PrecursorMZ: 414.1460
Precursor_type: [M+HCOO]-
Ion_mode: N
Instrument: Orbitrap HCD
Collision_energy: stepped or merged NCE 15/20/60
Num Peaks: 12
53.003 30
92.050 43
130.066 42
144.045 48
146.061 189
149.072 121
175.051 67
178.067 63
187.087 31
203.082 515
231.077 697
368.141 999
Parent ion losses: CH2O2 (formic acid from the adduct) to 368.141. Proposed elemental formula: C20H20FN3O3. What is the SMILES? CNC(=O)c1cccc(NC(=O)C2CC(=O)N(c3ccc(F)c(C)c3)C2)c1.
